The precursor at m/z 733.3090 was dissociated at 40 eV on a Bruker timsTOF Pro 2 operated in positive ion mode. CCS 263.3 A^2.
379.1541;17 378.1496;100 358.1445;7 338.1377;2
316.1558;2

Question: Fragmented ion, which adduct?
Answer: [2M+Na]+
Question: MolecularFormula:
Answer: C18H23F2NO4
Question: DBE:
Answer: 7
Question: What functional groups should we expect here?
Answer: amide; methoxy; benzene ring; morpholine
Question: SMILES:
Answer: O1CCN(C(=O)c2cccc(OC)c2OC(F)F)CC12CCCCC2
